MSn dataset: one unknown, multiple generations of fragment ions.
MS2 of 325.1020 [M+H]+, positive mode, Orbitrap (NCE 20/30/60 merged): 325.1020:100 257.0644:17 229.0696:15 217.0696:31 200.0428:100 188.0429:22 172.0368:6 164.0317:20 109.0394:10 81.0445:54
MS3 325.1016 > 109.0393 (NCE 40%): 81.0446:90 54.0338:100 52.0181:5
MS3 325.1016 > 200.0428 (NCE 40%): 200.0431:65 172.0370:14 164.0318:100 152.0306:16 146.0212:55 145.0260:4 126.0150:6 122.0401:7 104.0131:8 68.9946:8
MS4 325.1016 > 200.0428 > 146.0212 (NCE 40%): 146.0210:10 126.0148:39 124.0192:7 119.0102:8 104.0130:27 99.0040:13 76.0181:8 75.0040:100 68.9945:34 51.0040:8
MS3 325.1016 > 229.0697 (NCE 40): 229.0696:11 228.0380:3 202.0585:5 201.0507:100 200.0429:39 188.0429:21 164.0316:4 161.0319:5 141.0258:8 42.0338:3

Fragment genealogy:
C13H12F3N6O+ -(C8H7F3N4)-> C5H5N2O+
C13H12F3N6O+ -(C5H7N3O)-> C8H5F3N3+ -(C2H2N2)-> C6H3F3N+
C13H12F3N6O+ -(C4H4N2O)-> C9H8F3N4+
FORMULA	C13H11F3N6O
SMILES	O=C(Cn1ccnc1)NCc1nnc2cc(C(F)(F)F)ccn12
